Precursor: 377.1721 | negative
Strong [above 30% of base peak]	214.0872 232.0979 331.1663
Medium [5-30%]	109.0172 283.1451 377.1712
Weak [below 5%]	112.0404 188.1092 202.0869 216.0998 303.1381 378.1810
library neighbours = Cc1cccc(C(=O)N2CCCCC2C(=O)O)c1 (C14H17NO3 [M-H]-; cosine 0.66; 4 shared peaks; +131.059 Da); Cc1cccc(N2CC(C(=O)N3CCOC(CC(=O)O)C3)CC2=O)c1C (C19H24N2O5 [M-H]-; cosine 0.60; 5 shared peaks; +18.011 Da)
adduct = [M+HCOO]-
neutral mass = 332.1736
formula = C18H24N2O4
smiles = CC(c1ccccc1)N1CC(C(=O)N2CC(O)CC2CO)CC1=O
instrument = Bruker timsTOF Pro 2
collision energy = 20/40/60 eV combined
ccs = 189.2
